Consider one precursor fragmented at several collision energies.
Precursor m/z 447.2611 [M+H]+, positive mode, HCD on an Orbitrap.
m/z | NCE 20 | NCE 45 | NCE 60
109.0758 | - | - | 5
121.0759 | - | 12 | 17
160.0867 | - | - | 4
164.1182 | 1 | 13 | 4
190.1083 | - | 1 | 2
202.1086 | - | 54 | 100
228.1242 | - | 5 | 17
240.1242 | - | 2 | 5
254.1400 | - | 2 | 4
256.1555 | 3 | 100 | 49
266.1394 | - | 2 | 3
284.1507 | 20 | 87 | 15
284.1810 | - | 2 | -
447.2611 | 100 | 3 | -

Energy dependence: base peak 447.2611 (C24H31N8O+) at low CE -> 202.1086 (C10H12N5+) at high CE.
{"formula": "C24H30N8O", "smiles": "Cc1cc(C)n(-c2ccnc(N3CCC(C(=O)N4CCN(c5ccccn5)CC4)CC3)n2)n1"}
